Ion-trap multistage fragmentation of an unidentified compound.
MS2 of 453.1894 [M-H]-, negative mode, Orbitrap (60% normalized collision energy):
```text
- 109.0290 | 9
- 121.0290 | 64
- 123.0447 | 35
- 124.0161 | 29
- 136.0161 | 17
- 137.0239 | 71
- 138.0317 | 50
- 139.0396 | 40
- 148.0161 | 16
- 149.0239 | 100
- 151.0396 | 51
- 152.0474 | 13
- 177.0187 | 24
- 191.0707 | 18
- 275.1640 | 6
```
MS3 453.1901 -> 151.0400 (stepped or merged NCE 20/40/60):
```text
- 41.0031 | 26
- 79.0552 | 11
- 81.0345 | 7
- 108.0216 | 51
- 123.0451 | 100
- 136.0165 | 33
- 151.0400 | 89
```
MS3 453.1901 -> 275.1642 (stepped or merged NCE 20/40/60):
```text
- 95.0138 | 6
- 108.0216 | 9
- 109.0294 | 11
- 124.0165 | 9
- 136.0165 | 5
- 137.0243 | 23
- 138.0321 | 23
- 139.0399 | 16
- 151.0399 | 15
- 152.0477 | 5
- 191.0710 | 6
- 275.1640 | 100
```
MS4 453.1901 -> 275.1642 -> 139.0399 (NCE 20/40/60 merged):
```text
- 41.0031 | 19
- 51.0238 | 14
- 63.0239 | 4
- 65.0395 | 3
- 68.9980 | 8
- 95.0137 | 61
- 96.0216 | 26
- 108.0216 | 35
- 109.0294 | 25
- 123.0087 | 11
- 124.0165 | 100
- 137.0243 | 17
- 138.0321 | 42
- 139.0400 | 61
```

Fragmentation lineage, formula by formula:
C26H29O7- -(C18H22O4)-> C8H7O3-
C26H29O7- -(C9H6O4)-> C17H23O3- -(C10H16)-> C7H7O3-
Molecular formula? C26H30O7. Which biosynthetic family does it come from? Shikimates and Phenylpropanoids; Flavonoids. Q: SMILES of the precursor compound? C=C(C)C(CC=C(C)C)Cc1c(O)cc(OC)c2c1OC(c1ccc(O)cc1O)C(O)C2=O. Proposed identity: Kushenol I.
